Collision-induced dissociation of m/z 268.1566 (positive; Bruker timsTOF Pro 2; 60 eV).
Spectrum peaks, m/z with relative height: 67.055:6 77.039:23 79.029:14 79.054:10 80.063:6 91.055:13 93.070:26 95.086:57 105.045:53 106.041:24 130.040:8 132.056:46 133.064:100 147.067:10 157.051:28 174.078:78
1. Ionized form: [M+H]+
2. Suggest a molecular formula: C15H17N5
3. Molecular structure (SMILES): c1cnc(-c2ccnc(NC3CC4CCC3C4)n2)cn1
4. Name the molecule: N-{bicyclo[2.2.1]heptan-2-yl}-4-(pyrazin-2-yl)pyrimidin-2-amine
